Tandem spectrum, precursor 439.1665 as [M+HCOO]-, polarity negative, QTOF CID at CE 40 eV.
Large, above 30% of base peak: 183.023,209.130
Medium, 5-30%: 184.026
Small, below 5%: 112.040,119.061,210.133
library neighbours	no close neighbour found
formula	C18H26N4O4S
fragments	209.130 C11H17N2O2-; 183.023 C7H7N2O2S-; 119.061 C7H7N2-
smiles	CC1CCCN(C(=O)C2CC(=O)N(c3cccc(S(N)(=O)=O)c3)C2)C1CN
